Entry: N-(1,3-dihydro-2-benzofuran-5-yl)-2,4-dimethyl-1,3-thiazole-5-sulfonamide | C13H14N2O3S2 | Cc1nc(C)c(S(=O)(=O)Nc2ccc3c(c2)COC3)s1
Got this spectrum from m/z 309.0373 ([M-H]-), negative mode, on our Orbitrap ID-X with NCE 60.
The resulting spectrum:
BEGIN PEAKS
69.988;100%
134.060;97% (C8H8NO-)
106.066;83% (C7H8N-)
112.022;67% (C5H6NS-)
70.996;58%
122.061;44% (C7H8NO-)
133.053;39% (C8H7NO-)
175.984;10% (C5H6NO2S2-)
END PEAKS
